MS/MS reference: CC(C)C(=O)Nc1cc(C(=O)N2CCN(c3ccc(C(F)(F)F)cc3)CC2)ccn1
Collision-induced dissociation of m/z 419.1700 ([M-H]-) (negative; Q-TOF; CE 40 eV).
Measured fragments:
419.1709 999
186.0543 687
232.1093 295
163.0880 204
349.1282 202
162.0676 196
350.1125 85
93.0457 56
CCS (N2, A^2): 203.7
